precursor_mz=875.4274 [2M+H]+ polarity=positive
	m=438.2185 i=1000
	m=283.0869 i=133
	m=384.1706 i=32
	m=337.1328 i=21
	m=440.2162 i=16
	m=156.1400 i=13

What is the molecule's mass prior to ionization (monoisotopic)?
437.2097
Write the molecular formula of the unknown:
C20H31N5O4S
Identify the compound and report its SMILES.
CS(=O)(=O)N1CCN(c2ccc(NC(=O)N3CCCC(OCC4CC4)C3)cn2)CC1
What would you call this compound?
3-(cyclopropylmethoxy)-N-[6-(4-methanesulfonylpiperazin-1-yl)pyridin-3-yl]piperidine-1-carboxamide
Instrument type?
Bruker timsTOF Pro 2
Which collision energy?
stepped 20/40/60 eV
Collision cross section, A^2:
287.8
